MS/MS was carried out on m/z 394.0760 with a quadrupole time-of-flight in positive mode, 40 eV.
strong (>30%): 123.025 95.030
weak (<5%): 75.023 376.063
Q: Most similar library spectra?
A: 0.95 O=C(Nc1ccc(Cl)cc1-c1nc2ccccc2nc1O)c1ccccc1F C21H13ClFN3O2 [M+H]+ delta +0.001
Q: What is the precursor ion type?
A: [M+H]+
Q: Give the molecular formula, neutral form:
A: C21H13ClFN3O2
Q: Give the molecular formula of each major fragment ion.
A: 123.025 C7H4FO+; 95.030 C6H4F+
Q: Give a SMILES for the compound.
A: O=C(Nc1ccc(Cl)cc1-c1nc2ccccc2nc1O)c1cccc(F)c1
Q: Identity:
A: N-[4-chloro-2-(3-hydroxyquinoxalin-2-yl)phenyl]-3-fluorobenzamide
